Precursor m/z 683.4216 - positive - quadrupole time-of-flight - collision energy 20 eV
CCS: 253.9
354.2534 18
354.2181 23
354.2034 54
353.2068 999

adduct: [2M+Na]+
neutral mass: 330.2168
formula: C17H26N6O
fragments: 353.2068 C17H26N6NaO+
